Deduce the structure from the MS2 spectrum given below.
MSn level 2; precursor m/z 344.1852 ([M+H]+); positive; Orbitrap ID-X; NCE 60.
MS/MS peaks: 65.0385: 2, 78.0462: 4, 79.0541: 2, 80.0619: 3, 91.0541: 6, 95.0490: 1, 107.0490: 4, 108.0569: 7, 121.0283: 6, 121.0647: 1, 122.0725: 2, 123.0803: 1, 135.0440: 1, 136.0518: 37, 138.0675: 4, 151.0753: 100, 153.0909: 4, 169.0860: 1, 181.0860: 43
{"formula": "C20H25NO4", "smiles": "COc1cc(OC)c(OC)cc1CNCC1OCCc2ccccc21"}
